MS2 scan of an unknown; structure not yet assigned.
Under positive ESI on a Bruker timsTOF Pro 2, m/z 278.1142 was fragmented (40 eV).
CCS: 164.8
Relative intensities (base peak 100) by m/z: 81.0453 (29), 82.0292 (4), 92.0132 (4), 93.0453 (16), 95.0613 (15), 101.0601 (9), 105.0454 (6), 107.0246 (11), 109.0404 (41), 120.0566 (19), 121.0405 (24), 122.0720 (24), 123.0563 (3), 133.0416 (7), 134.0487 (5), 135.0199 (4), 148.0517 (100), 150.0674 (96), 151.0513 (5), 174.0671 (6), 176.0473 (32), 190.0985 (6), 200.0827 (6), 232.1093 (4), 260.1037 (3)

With [M+H]+ as the ion type, we get M = 278.1142 - 1.0073 = 277.1069.
Neutral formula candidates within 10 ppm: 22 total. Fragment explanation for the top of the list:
C13H15N3O4 +2.4 ppm, 98%
C11H17F2N3OS +3.2 ppm, 69%
C11H12FN7O -6.5 ppm, 87%
C13H16ClN5 -9.0 ppm, 87%
C13H15N3O4 accounts for m/z 176.0473 as C8H6N3O2+, something the runner-up C13H16ClN5 cannot do.
Taking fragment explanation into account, C13H15N3O4 ranks highest (+2.4 ppm; RDBE 8).
Subformula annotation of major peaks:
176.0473 C8H6N3O2+, loss of C5H10O2
150.0674 C7H8N3O+, loss of C6H8O3
148.0517 C7H6N3O+, loss of C6H10O3
133.0416 C7H5N2O+, loss of C6H11NO3
122.0720 C6H8N3+, loss of C7H8O4
121.0405 C6H5N2O+, loss of C7H11NO3
120.0566 C6H6N3+, loss of C7H10O4
101.0601 C5H9O2+, loss of C8H7N3O2
93.0453 C5H5N2+, loss of C8H11NO4
Which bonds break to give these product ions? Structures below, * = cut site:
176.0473 *C(=O)Nc1cnc2onc(C)c2c1
150.0674 *Nc1cnc2onc(C)c2c1
148.0517 *Nc1cnc2onc(C)c2c1
133.0416 *c1cnc2onc(C)c2c1
Record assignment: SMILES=Cc1noc2ncc(NC(=O)CC(C)CC(=O)O)cc12; formula=C13H15N3O4
